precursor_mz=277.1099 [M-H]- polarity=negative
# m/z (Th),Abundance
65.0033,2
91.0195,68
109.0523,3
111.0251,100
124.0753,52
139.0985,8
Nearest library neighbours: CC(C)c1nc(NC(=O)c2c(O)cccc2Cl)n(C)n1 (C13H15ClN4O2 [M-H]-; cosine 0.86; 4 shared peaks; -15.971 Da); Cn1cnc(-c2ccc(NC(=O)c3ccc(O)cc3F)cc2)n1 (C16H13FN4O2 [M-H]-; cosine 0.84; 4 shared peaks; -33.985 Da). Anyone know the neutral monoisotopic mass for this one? 278.1179. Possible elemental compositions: C8H16ClFN8 (+0.5 ppm), C13H15FN4O2 (-2.6 ppm), C14H19N2O2P (-4.5 ppm), C12H22O5S (-5.8 ppm), C10H16F2N4O3 (-6.7 ppm); 21 CHNOPSFCl formulas within 10 ppm. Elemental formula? C13H15FN4O2. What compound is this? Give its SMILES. CC(C)c1nc(NC(=O)c2c(O)cccc2F)n(C)n1. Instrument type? Bruker timsTOF Pro 2. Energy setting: 60 eV. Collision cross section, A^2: 167.0.
